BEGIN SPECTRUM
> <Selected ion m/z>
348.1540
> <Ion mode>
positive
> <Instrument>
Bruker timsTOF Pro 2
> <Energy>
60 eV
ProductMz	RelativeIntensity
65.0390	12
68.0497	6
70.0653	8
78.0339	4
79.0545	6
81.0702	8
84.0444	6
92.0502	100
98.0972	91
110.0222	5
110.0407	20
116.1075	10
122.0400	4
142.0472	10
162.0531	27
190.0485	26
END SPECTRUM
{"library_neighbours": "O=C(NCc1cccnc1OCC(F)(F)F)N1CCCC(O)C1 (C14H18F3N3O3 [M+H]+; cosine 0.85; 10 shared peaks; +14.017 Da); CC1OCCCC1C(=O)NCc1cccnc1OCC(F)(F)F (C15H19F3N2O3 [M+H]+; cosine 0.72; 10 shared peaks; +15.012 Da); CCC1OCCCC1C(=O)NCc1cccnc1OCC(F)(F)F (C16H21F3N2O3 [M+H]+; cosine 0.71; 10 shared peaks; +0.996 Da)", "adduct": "[M+H]+", "formula": "C15H20F3N3O3", "precursor_ion": "C15H21F3N3O3+", "smiles": "CC1CN(C(=O)NCc2cccnc2OCC(F)(F)F)CC(C)O1"}
